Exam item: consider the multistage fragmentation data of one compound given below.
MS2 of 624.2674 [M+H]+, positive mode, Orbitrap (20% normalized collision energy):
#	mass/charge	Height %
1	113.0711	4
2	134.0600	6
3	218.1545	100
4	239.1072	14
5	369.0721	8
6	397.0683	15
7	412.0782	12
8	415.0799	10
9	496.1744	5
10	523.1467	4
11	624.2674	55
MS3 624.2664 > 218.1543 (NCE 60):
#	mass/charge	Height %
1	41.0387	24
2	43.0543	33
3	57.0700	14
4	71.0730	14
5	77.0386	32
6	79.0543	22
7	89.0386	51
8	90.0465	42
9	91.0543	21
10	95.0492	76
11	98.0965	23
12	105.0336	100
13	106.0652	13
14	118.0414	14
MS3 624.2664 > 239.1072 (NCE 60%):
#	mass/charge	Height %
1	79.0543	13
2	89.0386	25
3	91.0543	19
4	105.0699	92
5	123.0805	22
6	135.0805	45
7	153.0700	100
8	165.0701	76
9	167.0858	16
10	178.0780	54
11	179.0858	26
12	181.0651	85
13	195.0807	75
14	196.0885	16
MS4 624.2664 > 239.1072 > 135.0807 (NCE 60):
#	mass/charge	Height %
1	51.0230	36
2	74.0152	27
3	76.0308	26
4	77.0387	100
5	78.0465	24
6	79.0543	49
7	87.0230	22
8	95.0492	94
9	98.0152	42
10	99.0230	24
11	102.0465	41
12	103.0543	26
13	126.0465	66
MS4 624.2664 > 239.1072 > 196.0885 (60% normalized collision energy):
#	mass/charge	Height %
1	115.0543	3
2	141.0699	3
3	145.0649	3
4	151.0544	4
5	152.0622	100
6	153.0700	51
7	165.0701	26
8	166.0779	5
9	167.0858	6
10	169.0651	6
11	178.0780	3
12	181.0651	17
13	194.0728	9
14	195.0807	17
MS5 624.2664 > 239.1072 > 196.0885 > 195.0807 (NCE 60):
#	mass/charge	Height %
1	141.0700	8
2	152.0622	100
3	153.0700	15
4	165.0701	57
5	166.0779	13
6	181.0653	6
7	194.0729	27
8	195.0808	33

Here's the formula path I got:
C32H42N5O4S2+ -(C18H22N4O3S2)-> C14H20NO+
Formula	C32H41N5O4S2
Class	Benzene and substituted derivatives / Toluenes
Smiles	COc1cc(C)c(Sc2cnc(NC(=O)c3ccc(CNC(C)C(C)(C)C)cc3)s2)cc1C(=O)N1CCN(C(C)=O)CC1
